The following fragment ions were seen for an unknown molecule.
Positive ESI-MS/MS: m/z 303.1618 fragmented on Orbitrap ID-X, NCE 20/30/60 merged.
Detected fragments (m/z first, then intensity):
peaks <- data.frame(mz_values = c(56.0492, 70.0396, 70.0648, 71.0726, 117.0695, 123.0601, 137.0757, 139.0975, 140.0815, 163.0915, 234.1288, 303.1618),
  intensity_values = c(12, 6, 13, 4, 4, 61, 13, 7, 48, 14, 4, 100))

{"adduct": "[M+H]+", "formula": "C16H19FN4O", "smiles": "c1cnnn1CC1CN(C(=O)CCc2ccc(F)c(C)c2)C1"}
